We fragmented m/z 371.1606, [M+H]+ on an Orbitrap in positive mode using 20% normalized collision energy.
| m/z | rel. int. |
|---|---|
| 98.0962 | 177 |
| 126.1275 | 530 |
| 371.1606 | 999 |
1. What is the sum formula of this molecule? C21H26N2S2
2. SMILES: CSc1ccc2c(c1)N(CCC1CCCCN1C)c1ccccc1S2
